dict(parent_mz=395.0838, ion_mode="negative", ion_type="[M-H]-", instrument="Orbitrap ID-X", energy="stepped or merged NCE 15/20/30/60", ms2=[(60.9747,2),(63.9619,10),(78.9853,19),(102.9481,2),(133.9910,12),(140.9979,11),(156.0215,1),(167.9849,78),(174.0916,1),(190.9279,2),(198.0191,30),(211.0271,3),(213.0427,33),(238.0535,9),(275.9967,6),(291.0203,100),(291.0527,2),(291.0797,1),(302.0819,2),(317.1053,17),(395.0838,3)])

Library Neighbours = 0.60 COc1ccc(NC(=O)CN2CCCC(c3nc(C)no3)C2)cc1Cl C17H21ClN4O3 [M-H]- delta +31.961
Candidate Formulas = C18H21ClN2O4S (+0.1 ppm), C15H24O8S2 (-0.5 ppm), C20H12N8S (+1.3 ppm), C15H16N4O9 (-1.6 ppm), C12H22ClN6O3PS (+2.7 ppm); 104 CHNOPSFCl formulas within 5 ppm
Formula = C18H21ClN2O4S
Fragments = 317.1053 C17H18ClN2O2-, 291.0203 C10H12ClN2O4S-, 238.0535 C11H12NO3S-, 213.0427 C9H10ClN2O2-, 167.9849 C7H3ClNO2-, 133.9910 C3H4NO3S-, 78.9853 CH3O2S-, 63.9619 O2S-
Smiles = COc1ccc(NC(=O)CN(CCc2ccccc2)S(C)(=O)=O)cc1Cl
